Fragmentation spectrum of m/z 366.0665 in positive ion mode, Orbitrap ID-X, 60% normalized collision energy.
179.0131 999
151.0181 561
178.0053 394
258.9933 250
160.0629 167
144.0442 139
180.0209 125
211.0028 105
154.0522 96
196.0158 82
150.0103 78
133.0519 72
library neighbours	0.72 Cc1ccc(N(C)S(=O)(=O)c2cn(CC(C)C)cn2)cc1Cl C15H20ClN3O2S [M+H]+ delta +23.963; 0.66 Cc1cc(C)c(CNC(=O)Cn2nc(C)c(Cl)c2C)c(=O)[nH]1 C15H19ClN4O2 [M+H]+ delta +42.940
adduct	[M+H]+
formula	C16H16ClN3O3S
fragments	258.9933 C9H8ClN2O3S+, 180.0209 C9H7ClNO+, 178.0053 C9H5ClNO+, 150.0103 C8H5ClN+, 144.0442 C9H6NO+
class	Organoheterocyclic compounds > Diazanaphthalenes > Benzodiazines
smiles	Cc1ccccc1N1C(=O)c2cc(S(N)(=O)=O)c(Cl)cc2NC1C
name	BIDD:GT0410
